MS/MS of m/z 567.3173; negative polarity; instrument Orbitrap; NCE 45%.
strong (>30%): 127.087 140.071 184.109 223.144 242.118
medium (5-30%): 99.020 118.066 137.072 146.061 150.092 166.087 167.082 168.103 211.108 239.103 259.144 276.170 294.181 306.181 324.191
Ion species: [M-H]-. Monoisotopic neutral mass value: 568.3261. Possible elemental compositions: C24H47ClF2N8OS (-0.8 ppm), C31H44N4O6 (-2.7 ppm), C33H46FN2O3P (+2.8 ppm), C24H46F2N6O5S (+4.8 ppm); 125 CHNOPSFCl formulas within 5 ppm. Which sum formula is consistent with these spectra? C31H44N4O6. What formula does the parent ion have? C31H43N4O6-. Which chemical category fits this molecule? Organic acids and derivatives > Carboxylic acids and derivatives > Amino acids, peptides, and analogues. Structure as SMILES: CC(C)CC1NC(=O)C(Cc2ccccc2)NC(=O)C(CCCCCC(=O)C2CO2)NC(=O)C2CCCCN2C1=O.
